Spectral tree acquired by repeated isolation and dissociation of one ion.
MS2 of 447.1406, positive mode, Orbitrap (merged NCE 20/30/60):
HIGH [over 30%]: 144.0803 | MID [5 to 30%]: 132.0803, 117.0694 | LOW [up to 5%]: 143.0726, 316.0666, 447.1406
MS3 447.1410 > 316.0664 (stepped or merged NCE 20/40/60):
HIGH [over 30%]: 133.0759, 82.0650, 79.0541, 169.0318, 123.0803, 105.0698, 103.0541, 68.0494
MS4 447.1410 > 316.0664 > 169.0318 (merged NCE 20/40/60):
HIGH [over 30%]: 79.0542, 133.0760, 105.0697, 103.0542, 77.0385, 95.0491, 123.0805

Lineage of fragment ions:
C22H27N2O4S2+ -(C9H9N)-> C13H18NO4S2+ -(C5H9NO2S)-> C8H9O2S+
{"adduct": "[M+H]+", "formula": "C22H26N2O4S2", "smiles": "c1(S(=O)(=O)C2CS(=O)(=O)CC2NCCc2c[nH]c3ccccc23)ccc(CC)cc1"}
